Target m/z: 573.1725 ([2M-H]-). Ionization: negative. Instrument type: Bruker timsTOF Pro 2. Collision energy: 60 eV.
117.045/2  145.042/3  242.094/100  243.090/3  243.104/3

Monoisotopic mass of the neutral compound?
287.0906
Molecular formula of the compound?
C14H13N3O4
Which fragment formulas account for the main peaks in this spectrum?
242.094 C13H12N3O2-
Known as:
1-{4-oxo-4H-pyrido[1,2-a]pyrimidine-3-carbonyl}pyrrolidine-2-carboxylic acid
Suggested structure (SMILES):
O=C(O)C1CCCN1C(=O)c1cnc2ccccn2c1=O
